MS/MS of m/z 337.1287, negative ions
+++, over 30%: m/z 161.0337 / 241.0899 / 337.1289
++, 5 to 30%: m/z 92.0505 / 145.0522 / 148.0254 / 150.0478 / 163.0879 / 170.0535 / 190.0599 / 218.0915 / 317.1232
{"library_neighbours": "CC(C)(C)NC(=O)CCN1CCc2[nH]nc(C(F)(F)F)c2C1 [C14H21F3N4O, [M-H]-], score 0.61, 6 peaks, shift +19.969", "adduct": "[M-H]-", "candidate_formulas": "C11H23N4O6P (+1.3 ppm), C16H17F3N4O (+1.6 ppm), C10H22N6O5S (-3.7 ppm), C10H20ClFN8O2 (-6.5 ppm), C15H25Cl2FN2O (+9.4 ppm); 57 CHNOPSFCl formulas within 10 ppm", "formula": "C16H17F3N4O", "precursor_ion": "C16H16F3N4O-", "neutral_losses": "FH (hydrogen fluoride) to 317.1232", "groups": "amide; tertiary amine; benzene ring; pyrazole; trifluoromethyl", "smiles": "O=C(CCN1CCc2[nH]nc(C(F)(F)F)c2C1)Nc1ccccc1", "name": "N-phenyl-3-[3-(trifluoromethyl)-1H,4H,5H,6H,7H-pyrazolo[4,3-c]pyridin-5-yl]propanamide", "instrument": "Bruker timsTOF Pro 2", "collision_energy": "20/40/60 eV combined", "ccs": "175.7"}
